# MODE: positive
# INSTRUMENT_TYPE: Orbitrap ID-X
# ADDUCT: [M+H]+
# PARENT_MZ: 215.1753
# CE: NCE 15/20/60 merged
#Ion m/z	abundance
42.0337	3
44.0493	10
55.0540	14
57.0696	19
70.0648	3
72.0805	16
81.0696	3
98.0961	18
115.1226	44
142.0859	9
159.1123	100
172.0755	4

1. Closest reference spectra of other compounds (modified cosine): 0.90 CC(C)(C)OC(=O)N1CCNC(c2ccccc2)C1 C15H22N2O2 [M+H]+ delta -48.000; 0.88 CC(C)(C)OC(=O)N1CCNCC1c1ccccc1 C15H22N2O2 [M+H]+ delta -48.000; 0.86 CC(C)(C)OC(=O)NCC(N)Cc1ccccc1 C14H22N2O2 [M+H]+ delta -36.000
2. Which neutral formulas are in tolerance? C11H22N2O2 (-0.5 ppm)
3. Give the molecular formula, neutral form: C11H22N2O2
4. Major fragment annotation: 159.1123 C7H15N2O2+, 142.0859 C7H12NO2+, 115.1226 C6H15N2+, 98.0961 C6H12N+, 72.0805 C4H10N+, 57.0696 C4H9+, 55.0540 C4H7+, 44.0493 C2H6N+
5. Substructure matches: secondary amine, carbamate, piperazine
6. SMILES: CC1(C)CN(C(=O)OC(C)(C)C)CCN1
